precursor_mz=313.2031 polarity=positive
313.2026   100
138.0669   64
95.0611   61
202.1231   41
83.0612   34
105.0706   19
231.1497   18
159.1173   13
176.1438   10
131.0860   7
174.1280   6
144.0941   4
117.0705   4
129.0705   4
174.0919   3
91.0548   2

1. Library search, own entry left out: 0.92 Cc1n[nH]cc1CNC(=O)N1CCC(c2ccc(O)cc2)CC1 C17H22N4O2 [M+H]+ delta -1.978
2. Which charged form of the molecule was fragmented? [M+H]+
3. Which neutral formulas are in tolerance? C18H24N4O (+2.6 ppm), C8H22F2N10O (+3.9 ppm), C12H26F2N4O3 (-4.7 ppm), C17H28O5 (+6.9 ppm), C12H29ClN4O3 (+9.6 ppm); 19 CHNOPSFCl formulas within 10 ppm
4. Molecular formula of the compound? C18H24N4O
5. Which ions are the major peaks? 231.1497 C14H19N2O+, 202.1231 C13H16NO+, 176.1438 C12H18N+, 159.1173 C12H15+, 138.0669 C6H8N3O+, 105.0706 C8H9+, 95.0611 C5H7N2+, 83.0612 C4H7N2+
6. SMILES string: Cc1ccccc1C1CCN(C(=O)NCc2cnn(C)c2)CC1
7. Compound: N-[(1-methyl-1H-pyrazol-4-yl)methyl]-4-(2-methylphenyl)piperidine-1-carboxamide
8. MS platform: Bruker timsTOF Pro 2
9. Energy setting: stepped 20/40/60 eV
10. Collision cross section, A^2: 190.1
